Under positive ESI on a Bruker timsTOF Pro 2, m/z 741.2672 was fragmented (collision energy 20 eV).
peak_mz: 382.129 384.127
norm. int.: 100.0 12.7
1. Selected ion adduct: [2M+Na]+
2. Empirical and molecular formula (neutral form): C19H22ClN3O2
3. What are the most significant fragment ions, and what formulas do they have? 382.129 C19H22ClN3NaO2+
